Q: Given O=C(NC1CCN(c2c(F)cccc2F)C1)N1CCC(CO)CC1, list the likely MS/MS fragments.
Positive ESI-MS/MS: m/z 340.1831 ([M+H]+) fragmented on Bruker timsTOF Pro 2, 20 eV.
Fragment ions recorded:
data = [(116.1081, 429, "C6H14NO+"), (142.0872, 78, "C7H12NO2+"), (225.0841, 999, "C11H11F2N2O+"), (340.1839, 606, "C17H24F2N3O2+")]
